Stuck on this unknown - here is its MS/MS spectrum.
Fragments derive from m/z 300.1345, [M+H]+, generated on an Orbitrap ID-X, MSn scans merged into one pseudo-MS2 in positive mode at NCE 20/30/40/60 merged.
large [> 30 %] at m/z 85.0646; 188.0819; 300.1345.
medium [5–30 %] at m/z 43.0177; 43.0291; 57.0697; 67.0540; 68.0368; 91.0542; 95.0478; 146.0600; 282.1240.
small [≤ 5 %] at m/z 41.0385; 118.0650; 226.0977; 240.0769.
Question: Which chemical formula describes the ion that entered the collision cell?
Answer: C16H18N3O3+
Question: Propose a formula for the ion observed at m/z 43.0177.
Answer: C2H3O+
Question: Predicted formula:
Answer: C16H17N3O3
Question: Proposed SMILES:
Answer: O=C(Nc1ncc(Oc2ccccc2)cn1)C1CCCCO1
